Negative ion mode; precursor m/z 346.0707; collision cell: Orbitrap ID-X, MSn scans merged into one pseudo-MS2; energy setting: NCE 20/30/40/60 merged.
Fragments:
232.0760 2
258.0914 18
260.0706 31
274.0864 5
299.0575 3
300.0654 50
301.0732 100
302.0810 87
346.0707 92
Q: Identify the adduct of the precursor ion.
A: [M-H]-
Q: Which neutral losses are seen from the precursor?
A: CO2 (carbon dioxide) to 302.0810, CH2O2 (formic acid (or H2O + CO)) to 300.0654
Q: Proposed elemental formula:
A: C20H13NO5
Q: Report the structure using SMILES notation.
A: O=C1OC2(c3ccc(O)cc3Oc3cc(O)ccc32)c2cc(N)ccc21
Q: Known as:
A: 6-Aminofluorescein
